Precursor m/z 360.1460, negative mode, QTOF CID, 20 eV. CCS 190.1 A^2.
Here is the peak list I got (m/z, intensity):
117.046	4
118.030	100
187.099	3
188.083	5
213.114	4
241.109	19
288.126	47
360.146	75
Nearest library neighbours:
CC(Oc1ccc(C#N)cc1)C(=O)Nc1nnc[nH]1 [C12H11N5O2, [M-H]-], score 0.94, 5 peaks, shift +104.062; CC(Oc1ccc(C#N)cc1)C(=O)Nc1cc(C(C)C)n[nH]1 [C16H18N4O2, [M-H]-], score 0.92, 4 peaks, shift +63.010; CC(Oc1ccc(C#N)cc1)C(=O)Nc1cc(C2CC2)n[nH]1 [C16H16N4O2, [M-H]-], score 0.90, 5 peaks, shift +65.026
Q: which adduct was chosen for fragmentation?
[M-H]-
Mass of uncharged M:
361.1539
Which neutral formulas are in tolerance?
C17H23ClF3N3 (0.0 ppm), C20H19N5O2 (-1.7 ppm), C17H25F2NO3S (+2.6 ppm), C12H20FN7O5 (+6.3 ppm); 66 CHNOPSFCl formulas within 10 ppm
Give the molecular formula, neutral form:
C20H19N5O2
Assign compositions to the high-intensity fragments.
288.126 C17H14N5-; 241.109 C13H13N4O-; 213.114 C12H13N4-; 118.030 C7H4NO-
Ring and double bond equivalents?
14
Putative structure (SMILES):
c1(C#N)ccc(OC(C)C(=O)Nc2ccccc2-c2nc(CC)n[nH]2)cc1
What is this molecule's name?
2-(4-cyanophenoxy)-N-[2-(3-ethyl-1H-1,2,4-triazol-5-yl)phenyl]propanamide
